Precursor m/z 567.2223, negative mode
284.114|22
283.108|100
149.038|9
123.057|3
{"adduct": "[2M-H]-", "neutral_mass": "284.1161", "formula": "C16H16N2O3", "fragments": "283.108 C16H15N2O3-", "rdbe": "10", "smiles": "O=C(NCc1cncc(O)c1)C1OCCc2ccccc21", "name": "N-[(5-hydroxypyridin-3-yl)methyl]-3,4-dihydro-1H-2-benzopyran-1-carboxamide", "instrument": "Bruker timsTOF Pro 2", "collision_energy": "40 eV", "ccs": "237.9"}
